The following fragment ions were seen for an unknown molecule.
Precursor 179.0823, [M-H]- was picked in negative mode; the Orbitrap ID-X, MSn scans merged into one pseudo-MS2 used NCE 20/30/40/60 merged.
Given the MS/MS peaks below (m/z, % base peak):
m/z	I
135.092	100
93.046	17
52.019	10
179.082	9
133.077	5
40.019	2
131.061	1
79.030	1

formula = C9H12N2O2
smiles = CC1CCc2[nH]nc(C(=O)O)c2C1
